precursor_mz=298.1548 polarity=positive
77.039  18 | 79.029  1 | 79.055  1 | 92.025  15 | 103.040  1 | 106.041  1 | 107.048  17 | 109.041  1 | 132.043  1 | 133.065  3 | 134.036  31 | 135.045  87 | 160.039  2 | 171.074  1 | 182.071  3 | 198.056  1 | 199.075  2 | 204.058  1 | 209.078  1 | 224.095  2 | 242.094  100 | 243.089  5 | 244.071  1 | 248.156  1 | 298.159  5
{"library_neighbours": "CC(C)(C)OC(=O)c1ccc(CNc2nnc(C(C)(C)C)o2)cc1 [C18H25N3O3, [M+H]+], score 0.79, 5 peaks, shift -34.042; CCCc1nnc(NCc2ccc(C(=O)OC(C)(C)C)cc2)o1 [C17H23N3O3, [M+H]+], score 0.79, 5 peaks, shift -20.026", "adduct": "[M+H]+", "candidate_formulas": "C17H19N3O2 (-0.7 ppm), C8H21FN7O2P (-1.1 ppm), C12H22F3N3S (-3.8 ppm); 22 CHNOPSFCl formulas within 10 ppm", "formula": "C17H19N3O2", "precursor_ion": "C17H20N3O2+", "fragments": "242.094 C13H12N3O2+, 135.045 C8H7O2+, 134.036 C6H4N3O+, 107.048 C7H7O+, 77.039 C6H5+", "smiles": "COc1cccc(C(=O)Nc2cc(C#N)cn2C(C)(C)C)c1", "instrument": "Bruker timsTOF Pro 2", "collision_energy": "stepped 20/40/60 eV", "ccs": "174.7"}
